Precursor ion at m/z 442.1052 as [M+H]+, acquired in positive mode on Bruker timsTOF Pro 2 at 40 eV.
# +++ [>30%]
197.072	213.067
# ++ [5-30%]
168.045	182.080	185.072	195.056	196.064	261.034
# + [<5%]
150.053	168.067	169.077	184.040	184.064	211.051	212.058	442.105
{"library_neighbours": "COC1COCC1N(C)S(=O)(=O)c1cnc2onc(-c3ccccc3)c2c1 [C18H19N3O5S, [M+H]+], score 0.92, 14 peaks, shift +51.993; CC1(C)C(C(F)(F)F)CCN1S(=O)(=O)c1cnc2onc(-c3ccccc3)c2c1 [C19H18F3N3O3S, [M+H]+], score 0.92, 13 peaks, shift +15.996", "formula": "C19H18F3N3O4S", "precursor_ion": "C19H19F3N3O4S+", "groups": "methoxy; sulfonamide; benzene ring; pyridine; piperidine; trifluoromethyl", "smiles": "COC1(C(F)(F)F)CCCN(S(=O)(=O)c2cnc3onc(-c4ccccc4)c3c2)C1"}
